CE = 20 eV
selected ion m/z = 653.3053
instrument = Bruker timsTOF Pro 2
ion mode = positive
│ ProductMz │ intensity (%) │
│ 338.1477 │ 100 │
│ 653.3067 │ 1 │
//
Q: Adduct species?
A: [2M+Na]+
Q: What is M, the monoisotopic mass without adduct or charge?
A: 315.1583
Q: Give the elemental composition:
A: C17H21N3O3
